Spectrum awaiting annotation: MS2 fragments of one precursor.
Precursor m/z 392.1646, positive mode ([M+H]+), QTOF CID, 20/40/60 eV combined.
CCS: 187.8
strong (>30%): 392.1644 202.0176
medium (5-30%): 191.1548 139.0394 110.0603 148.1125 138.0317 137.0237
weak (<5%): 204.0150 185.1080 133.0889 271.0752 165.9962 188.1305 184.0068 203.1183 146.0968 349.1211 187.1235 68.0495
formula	C19H25N3O4S
name	4-[4-(2,3-dimethylphenyl)piperazine-1-carbonyl]-2,5-dimethylfuran-3-sulfonamide
smiles	Cc1cccc(N2CCN(C(=O)c3c(C)oc(C)c3S(N)(=O)=O)CC2)c1C
